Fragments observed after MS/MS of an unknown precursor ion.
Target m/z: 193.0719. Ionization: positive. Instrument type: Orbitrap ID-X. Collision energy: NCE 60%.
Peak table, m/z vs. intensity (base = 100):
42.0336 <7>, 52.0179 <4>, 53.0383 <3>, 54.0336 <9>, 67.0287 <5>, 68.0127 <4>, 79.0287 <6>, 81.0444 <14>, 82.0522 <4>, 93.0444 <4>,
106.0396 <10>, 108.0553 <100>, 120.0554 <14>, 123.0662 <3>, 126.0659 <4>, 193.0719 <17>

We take [M+H]+, so the intact neutral weighs 193.0719 - 1.0073 = 192.0646 Da.
At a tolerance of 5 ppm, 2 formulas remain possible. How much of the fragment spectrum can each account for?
C8H8N4O2 -0.5 ppm, 100%
C8H16OS2 +1.9 ppm, 2%
Evidence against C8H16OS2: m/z 81.0444 is matched only by C4H5N2+ from C8H8N4O2.
Fragment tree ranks C8H8N4O2 first (-0.5 ppm, RDBE 7).
Fragment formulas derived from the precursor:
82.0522 C4H6N2+, loss of C4H3N2O2
81.0444 C4H5N2+, loss of C4H4N2O2
79.0287 C4H3N2+, loss of C4H6N2O2
67.0287 C3H3N2+, loss of C5H6N2O2
52.0179 C3H2N+, loss of C5H7N3O2
The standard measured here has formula C8H8N4O2 and structure Cn1ccc(-n2cnc(C(=O)O)c2)n1.
